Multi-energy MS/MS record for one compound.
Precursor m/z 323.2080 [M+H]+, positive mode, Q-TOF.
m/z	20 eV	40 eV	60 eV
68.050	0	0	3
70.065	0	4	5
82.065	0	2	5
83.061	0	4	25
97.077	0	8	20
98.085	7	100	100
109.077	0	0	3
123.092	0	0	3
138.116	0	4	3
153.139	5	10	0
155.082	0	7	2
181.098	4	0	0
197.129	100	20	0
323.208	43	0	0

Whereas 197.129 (C10H17N2O2+) is the most intense fragment under gentle conditions, 98.085 (C5H10N2+) prevails under harsh ones.
Formula	C16H26N4O3
Smiles	CC1CC(N2CCN(Cc3noc(C(C)(C)C)n3)CC2)C(=O)O1
Name	3-{4-[(5-tert-butyl-1,2,4-oxadiazol-3-yl)methyl]piperazin-1-yl}-5-methyloxolan-2-one
